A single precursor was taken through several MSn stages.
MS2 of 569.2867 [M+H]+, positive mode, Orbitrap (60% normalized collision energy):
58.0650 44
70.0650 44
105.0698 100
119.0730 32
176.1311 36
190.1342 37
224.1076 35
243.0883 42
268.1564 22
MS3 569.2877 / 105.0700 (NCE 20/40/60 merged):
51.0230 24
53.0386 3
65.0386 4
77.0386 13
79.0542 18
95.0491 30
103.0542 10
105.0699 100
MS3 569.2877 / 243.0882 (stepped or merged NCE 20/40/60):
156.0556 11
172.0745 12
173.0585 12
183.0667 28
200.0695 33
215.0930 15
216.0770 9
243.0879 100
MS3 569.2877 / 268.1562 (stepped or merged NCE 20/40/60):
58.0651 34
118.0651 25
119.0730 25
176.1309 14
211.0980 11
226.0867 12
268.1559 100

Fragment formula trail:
C32H37N6O4+, minus C24H28N6O4 gives C8H9+
C32H37N6O4+, minus C20H26N2O2 gives C12H11N4O2+
C32H37N6O4+, minus C17H19NO4 gives C15H18N5+
formula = C32H36N6O4
class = Organoheterocyclic compounds > Diazinanes > Piperazines
smiles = COc1ccc(N(C(=O)Oc2c(C)cccc2C)c2ccnc(Nc3ccc(N4CCN(C)CC4)cc3)n2)c(OC)c1
name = WH-4-023
